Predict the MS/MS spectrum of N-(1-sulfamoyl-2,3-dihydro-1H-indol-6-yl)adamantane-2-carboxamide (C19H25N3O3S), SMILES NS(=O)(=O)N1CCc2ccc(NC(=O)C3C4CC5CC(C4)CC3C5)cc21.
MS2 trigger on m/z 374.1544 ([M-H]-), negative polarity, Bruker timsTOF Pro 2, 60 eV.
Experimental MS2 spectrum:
short:
119.077
medium:
79.981 [H2NO2S-], 133.077 [C8H9N2-], 293.166 [C19H21N2O-], 295.174, 295.181 [C19H23N2O-]
tall:
77.965 [NO2S-]
